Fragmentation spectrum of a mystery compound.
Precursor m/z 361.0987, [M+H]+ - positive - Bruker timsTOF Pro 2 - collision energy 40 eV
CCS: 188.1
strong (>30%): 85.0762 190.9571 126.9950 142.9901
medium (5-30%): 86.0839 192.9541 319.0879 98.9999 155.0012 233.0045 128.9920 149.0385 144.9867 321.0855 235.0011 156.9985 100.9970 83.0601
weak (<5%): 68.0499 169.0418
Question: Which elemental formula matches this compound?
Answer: C15H21ClN2O4S
Question: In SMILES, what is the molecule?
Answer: CCCOc1cc(S(=O)(=O)N2CCN(C(C)=O)CC2)ccc1Cl
